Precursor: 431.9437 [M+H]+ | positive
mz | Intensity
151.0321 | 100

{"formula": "C14H11ClIN3OS", "rdbe": "10", "smiles": "Cc1ccnc(NC(=S)NC(=O)c2cc(I)ccc2Cl)c1", "instrument": "Orbitrap ID-X", "collision_energy": "30% (normalized)"}
